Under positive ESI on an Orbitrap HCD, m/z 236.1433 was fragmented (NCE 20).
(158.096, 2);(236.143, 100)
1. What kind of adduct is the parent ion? [M+H-H2O]+
2. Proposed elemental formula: C17H19NO
3. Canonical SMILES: c1cccc(C(O)(c2ccccc2)C2CCCN2)c1
